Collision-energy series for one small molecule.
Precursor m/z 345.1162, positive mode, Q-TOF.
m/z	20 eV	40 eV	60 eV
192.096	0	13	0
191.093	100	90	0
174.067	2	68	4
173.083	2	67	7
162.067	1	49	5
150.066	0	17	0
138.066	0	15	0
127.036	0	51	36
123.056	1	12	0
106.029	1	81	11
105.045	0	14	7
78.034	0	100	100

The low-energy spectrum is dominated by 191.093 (C9H11N4O+), the high-energy spectrum by 78.034 (C5H4N+).
Adduct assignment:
[M+H]+
MS2 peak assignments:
191.093 C9H11N4O+; 174.067 C9H8N3O+; 173.083 C9H9N4+; 162.067 C8H8N3O+; 138.066 C6H8N3O+; 127.036 C7H5F2+; 78.034 C5H4N+
So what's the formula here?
C17H14F2N4O2
Structure, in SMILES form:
O=C(Cc1cc(F)ccc1F)NCCc1noc(-c2ccccn2)n1
